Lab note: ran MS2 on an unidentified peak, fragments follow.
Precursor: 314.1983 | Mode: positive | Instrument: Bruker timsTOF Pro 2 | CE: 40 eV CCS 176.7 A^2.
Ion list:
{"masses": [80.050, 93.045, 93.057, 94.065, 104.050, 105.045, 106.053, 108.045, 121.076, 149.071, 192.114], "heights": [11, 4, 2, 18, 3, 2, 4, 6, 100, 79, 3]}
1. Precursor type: [M+H]+
2. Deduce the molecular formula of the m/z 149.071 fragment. C8H9N2O+
3. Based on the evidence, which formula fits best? C17H23N5O
4. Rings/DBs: 9
5. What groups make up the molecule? amide, piperidine, imidazole, pyrazole
6. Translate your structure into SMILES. Cn1cc(C(=O)N2CCC(Cc3ncc[nH]3)CC2)c(C2CC2)n1
